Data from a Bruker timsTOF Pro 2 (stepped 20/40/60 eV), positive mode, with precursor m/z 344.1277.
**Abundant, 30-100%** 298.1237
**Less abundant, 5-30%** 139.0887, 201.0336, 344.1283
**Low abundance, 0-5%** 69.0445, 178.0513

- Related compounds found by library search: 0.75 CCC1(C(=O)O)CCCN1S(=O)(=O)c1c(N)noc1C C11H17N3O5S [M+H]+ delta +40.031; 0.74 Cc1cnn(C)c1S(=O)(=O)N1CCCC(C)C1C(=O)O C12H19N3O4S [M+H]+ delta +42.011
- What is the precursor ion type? [M+H]+
- Assigned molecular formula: C14H21N3O5S
- Peak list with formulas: 298.1237 C13H20N3O3S+; 201.0336 C7H9N2O3S+
- Annotated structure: CC1(C)CCN(S(=O)(=O)c2cnn(C3CCOC3)c2)C1C(=O)O
